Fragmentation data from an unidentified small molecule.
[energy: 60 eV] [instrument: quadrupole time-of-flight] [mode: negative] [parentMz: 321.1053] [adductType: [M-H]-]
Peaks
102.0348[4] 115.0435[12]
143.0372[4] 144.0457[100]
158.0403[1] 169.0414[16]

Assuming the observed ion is [M-H]-, M is 321.1053 + 1.0073 = 322.1126 Da.
Elemental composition C19H15FN2O2 (+2.5 ppm, RDBE 13), picked from 60 formulas within 10 ppm.
Can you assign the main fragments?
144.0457 C9H6NO-, loss of C10H8FNO
143.0372 C9H5NO-, loss of C10H9FNO
102.0348 C7H4N-, loss of C12H10FNO2
The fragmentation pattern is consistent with O=C(NC1CCc2ccc(F)cc21)c1c[nH]c2ccccc2c1=O, formula C19H15FN2O2.
